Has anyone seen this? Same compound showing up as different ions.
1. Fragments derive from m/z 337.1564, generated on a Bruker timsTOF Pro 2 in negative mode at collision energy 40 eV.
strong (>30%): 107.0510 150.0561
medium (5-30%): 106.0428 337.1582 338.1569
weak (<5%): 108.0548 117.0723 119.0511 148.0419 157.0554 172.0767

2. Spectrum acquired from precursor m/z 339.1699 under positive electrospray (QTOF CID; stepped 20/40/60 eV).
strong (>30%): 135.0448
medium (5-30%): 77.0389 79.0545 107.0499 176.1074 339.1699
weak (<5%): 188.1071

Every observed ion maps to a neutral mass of 338.1637 from 337.1564 as [M-H]-; 338.1626 from 339.1699 as [M+H]+.
Q: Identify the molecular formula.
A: C20H22N2O3
Q: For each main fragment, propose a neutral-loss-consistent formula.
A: from the [M+H]+ precursor, 176.1074 C11H14NO+, 135.0448 C8H7O2+, 107.0499 C7H7O+, 79.0545 C6H7+, 77.0389 C6H5+
Q: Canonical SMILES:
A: Cc1c(O)cccc1C(=O)NCC1CC(=O)N(C)C1c1ccccc1
